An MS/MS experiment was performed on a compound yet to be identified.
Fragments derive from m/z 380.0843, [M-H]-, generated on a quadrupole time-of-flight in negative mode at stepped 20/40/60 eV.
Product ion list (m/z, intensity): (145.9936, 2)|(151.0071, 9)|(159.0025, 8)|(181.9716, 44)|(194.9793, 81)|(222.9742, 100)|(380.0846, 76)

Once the [M-H]- adduct is accounted for, M = 380.0843 + 1.0073 = 381.0916 Da.
For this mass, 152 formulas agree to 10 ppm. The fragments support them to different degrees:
C14H23NO7S2 0.0 ppm, 100%
C17H20ClN3O3S +0.5 ppm, 100%
C12H17F2N5O5S -0.7 ppm, 100%
C16H20N3O4PS +1.0 ppm, 100%
C13H23Cl2F2NO5 -1.5 ppm, 100%
Fragments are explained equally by C17H20ClN3O3S and C14H23NO7S2; identified formula C17H20ClN3O3S (+0.5 ppm, RDBE 9).
Explained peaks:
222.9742 C9H4ClN2OS-, loss of C8H15NO2
194.9793 C8H4ClN2S-, loss of C9H15NO3
181.9716 C7H3ClN2S-, loss of C10H16NO3
159.0025 C8H3N2S-, loss of C9H16ClNO3
151.0071 C7H4ClN2-, loss of C10H15NO3S
Annotated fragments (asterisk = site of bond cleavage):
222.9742 *C(=O)CSc1nc2ccc(Cl)cc2[nH]1
194.9793 *CSc1nc2ccc(Cl)cc2[nH]1
181.9716 *Sc1nc2ccc(Cl)cc2[nH]1
159.0025 *CSc1nc2ccc(*)cc2[nH]1
Solution: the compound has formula C17H20ClN3O3S and SMILES CCOC(=O)C1CCN(C(=O)CSc2nc3ccc(Cl)cc3[nH]2)CC1.
